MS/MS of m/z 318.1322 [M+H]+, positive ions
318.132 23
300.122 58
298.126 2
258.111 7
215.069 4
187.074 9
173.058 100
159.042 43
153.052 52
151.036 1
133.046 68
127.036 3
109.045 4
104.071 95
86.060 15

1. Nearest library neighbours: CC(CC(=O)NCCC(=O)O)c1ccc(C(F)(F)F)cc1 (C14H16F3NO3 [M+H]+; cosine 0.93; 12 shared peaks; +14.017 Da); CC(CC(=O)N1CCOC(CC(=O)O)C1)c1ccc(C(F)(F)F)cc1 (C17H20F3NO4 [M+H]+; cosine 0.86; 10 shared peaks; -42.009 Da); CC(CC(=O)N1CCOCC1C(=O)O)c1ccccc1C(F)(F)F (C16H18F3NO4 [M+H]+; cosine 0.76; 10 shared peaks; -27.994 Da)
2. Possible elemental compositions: C12H20ClN5O3 (-1.7 ppm), C15H18F3NO3 (+3.3 ppm), C15H21F2NO2S (-3.7 ppm); 45 CHNOPSFCl formulas within 10 ppm
3. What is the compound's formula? C15H18F3NO3
4. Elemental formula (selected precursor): C15H19F3NO3+
5. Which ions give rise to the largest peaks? 300.122 C15H17F3NO2+, 173.058 C9H8F3+, 159.042 C8H6F3+, 104.071 C4H10NO2+, 86.060 C4H8NO+
6. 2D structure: CC(CC(=O)N(C)CCC(=O)O)c1cccc(C(F)(F)F)c1
7. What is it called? 3-{N-methyl-3-[3-(trifluoromethyl)phenyl]butanamido}propanoic acid
8. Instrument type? Bruker timsTOF Pro 2
9. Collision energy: 20/40/60 eV combined
10. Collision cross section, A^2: 162.7
